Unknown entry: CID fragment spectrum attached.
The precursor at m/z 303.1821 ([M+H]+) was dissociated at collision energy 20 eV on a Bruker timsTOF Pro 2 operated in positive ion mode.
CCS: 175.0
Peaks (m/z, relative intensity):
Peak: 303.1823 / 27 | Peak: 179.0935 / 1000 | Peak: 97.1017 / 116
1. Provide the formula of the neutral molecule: C16H22N4O2
2. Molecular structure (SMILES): Cc1cc2[nH]nc(NC(=O)C(C)C3CCCC3)c2c(=O)n1C
